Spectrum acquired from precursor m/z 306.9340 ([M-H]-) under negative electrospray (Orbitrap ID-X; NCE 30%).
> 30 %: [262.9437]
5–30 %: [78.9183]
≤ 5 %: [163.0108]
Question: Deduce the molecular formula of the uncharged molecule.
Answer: C9H4BrF3N2O2
Question: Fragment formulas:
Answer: 262.9437 C8H3BrF3N2-; 163.0108 C8HF2N2-; 78.9183 Br-
Question: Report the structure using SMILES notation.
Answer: c1c(C(=O)O)nc2c(C(F)(F)F)cc(Br)cn12
